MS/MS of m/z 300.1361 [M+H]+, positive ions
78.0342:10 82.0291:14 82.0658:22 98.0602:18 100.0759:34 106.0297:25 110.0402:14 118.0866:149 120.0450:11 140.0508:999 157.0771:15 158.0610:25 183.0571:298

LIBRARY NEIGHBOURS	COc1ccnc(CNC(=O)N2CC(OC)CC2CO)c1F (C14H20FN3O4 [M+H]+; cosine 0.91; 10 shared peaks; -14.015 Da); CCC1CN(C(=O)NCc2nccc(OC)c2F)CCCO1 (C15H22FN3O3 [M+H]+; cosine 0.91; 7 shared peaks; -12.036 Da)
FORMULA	C13H18FN3O4
GROUPS	alcohol, methoxy, urea, pyridine, pyrrolidine, aryl fluoride
SMILES	COc1ccnc(CNC(=O)N2CC(O)CC2CO)c1F
INSTRUMENT	Bruker timsTOF Pro 2
COLLISION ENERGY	40 eV
CCS	165.8
